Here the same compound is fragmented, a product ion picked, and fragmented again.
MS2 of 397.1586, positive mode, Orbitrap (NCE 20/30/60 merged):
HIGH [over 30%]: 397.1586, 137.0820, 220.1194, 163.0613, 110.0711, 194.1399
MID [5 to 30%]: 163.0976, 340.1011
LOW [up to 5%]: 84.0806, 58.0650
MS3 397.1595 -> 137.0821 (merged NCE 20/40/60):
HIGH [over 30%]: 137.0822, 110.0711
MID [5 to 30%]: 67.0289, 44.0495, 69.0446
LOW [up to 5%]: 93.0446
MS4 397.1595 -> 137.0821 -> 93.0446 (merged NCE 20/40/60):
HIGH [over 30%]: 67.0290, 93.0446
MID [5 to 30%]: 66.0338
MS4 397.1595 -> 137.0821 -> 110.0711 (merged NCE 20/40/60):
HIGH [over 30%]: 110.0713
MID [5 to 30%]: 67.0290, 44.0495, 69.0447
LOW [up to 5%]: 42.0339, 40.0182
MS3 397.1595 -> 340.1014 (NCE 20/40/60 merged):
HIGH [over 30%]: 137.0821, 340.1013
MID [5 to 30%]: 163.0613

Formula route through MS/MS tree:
C17H20F3N6O2+ -(C11H11F3N2O2)-> C6H9N4+ -(CH4N2)-> C5H5N2+
C17H20F3N6O2+ -(C11H11F3N2O2)-> C6H9N4+ -(CHN)-> C5H8N3+
C17H20F3N6O2+ -(C3H7N)-> C14H13F3N5O2+
Precursor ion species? [M+H]+. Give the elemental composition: C17H19F3N6O2. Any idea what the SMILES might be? c1cc(OC(F)(F)F)ccc1NC(=O)Nc1cc(N2CCN(C)CC2)ncn1.
